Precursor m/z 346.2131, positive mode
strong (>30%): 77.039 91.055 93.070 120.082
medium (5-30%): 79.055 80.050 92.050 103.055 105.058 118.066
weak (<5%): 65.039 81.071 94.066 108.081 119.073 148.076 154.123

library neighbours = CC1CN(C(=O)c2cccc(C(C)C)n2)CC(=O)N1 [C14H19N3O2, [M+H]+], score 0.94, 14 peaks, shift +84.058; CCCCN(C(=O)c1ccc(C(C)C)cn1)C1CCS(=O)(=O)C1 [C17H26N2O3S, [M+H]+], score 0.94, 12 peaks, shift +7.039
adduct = [M+H]+
neutral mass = 345.2052
candidate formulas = C19H27N3O3 (+1.7 ppm), C9H25F2N9O3 (+2.8 ppm), C12H24FN9O2 (+6.2 ppm); 27 CHNOPSFCl formulas within 10 ppm
formula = C19H27N3O3
fragments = 120.082 C8H10N+, 103.055 C8H7+, 93.070 C7H9+, 91.055 C7H7+, 77.039 C6H5+
smiles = CC(C)c1cccc(C(=O)N2CCC(C3CCC(C(N)=O)O3)CC2)n1
instrument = Bruker timsTOF Pro 2
collision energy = 60 eV
ccs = 177.7
